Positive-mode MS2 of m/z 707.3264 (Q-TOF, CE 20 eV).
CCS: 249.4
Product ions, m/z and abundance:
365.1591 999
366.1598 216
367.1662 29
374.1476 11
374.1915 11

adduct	[2M+Na]+
formula	C18H22N4O3
